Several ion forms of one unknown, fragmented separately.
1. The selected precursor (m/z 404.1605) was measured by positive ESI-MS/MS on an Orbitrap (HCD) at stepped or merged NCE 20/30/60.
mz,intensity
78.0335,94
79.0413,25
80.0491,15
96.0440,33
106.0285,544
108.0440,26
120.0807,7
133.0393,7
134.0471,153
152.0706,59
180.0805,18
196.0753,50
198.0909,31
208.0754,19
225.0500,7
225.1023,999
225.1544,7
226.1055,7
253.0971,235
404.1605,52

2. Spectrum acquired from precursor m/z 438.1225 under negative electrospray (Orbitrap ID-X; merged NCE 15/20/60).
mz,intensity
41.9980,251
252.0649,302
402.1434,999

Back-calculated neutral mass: 403.1532 from 404.1605 as [M+H]+; 403.1531 from 438.1225 as [M+Cl]-.
Top-ranked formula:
C23H21N3O4
Identify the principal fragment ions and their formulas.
from the [M+H]+ precursor, 253.0971 C15H13N2O2+, 225.1023 C14H13N2O+, 134.0471 C7H6N2O+, 106.0285 C6H4NO+, 78.0335 C5H4N+
Top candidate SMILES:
O=C(NC(Cc1ccccc1)C(=O)Nc1ccc2c(c1)OCCO2)c1cccnc1
